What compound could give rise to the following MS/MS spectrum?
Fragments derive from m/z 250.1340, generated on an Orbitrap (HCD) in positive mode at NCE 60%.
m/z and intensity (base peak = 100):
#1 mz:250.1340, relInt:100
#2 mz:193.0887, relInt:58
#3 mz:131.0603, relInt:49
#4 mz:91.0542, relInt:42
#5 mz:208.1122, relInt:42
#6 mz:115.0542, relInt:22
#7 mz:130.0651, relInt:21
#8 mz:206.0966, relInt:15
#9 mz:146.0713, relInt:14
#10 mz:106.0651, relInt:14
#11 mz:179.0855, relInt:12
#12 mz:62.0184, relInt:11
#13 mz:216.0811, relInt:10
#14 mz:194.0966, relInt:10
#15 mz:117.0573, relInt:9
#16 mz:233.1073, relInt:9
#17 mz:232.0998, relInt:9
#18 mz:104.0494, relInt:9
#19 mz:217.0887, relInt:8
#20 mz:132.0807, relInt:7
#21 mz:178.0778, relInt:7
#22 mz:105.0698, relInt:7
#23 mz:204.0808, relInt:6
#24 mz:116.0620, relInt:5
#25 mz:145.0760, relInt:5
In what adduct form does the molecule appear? [M+H]+
Elemental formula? C16H15N3
Give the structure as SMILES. NC1=NCC2c3ccccc3Cc3ccccc3N12
Name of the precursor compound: epinastine
